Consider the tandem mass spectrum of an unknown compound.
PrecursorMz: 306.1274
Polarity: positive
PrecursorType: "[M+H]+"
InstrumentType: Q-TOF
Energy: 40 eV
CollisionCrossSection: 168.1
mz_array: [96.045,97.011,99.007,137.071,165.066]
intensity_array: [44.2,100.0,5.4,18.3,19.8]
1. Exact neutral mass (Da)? 305.1198
2. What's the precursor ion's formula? C15H20N3O2S+
3. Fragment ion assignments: 165.066 C8H9N2O2+; 137.071 C7H9N2O+; 97.011 C5H5S+; 96.045 C5H6NO+
4. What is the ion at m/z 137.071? C7H9N2O+
5. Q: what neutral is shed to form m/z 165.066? C7H11NS
6. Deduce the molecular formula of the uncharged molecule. C15H19N3O2S
7. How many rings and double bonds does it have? 8
8. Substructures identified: amide; thiophene; pyrimidine
9. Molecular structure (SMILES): CCN(Cc1cccs1)C(=O)Cc1c(C)nc(C)[nH]c1=O
10. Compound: 2-(2,4-dimethyl-6-oxo-1,6-dihydropyrimidin-5-yl)-N-ethyl-N-[(thiophen-2-yl)methyl]acetamide
